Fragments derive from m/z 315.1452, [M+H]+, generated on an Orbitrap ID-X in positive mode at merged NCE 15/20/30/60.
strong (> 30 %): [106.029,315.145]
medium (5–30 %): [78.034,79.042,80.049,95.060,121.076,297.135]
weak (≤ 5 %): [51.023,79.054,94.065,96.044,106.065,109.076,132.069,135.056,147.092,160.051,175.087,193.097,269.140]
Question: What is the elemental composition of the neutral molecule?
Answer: C16H18N4O3
Question: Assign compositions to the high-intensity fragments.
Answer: 106.029 C6H4NO+; 80.049 C5H6N+; 78.034 C5H4N+
Question: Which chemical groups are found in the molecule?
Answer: carboxylic acid, amide, pyridine, piperidine, pyrazole
Question: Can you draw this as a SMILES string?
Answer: Cn1cc(C2CC(C(=O)O)CN(C(=O)c3ccncc3)C2)cn1
